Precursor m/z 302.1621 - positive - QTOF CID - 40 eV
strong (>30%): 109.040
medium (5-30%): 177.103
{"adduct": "[M+H]+", "neutral_mass": "301.1539", "candidate_formulas": "C13H24N3O3P (-2.3 ppm), C15H19N5O2 (+3.2 ppm), C9H21F2N5O4 (-4.4 ppm), C10H20ClN9 (+6.0 ppm), C10H17F2N9 (-8.9 ppm); 22 CHNOPSFCl formulas within 10 ppm", "formula": "C15H19N5O2", "smiles": "Cn1cc(C(=O)NCc2cccc(N3CCOCC3)n2)cn1"}
